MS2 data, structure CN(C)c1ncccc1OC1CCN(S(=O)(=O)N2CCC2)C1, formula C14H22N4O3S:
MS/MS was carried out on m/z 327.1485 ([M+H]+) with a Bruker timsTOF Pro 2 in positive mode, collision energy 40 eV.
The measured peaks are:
96.0447 ... 5
109.0526 ... 4
120.0119 ... 14
124.0636 ... 30
134.0277 ... 6
137.0713 ... 8
139.0872 ... 100
189.0702 ... 4
270.0908 ... 8
327.1483 ... 3
Ion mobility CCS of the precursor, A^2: 167.5
